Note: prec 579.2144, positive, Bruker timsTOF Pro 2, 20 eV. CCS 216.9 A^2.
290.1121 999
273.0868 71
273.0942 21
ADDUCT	[2M+H]+
FORMULA	C12H14F3N3O2
